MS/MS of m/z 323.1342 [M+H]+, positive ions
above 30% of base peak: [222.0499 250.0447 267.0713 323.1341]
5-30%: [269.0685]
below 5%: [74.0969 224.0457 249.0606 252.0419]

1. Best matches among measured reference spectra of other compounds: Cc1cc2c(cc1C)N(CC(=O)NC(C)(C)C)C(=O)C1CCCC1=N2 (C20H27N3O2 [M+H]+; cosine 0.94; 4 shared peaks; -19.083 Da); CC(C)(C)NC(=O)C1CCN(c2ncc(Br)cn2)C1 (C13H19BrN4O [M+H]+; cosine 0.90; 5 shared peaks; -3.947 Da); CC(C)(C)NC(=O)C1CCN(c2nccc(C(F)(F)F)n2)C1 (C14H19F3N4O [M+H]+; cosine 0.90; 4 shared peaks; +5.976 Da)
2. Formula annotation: C15H19FN4OS
3. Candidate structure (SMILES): CC(C)(C)NC(=O)CNc1nnc(Cc2ccc(F)cc2)s1
4. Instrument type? Bruker timsTOF Pro 2
5. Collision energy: 20 eV
6. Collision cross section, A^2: 183.3
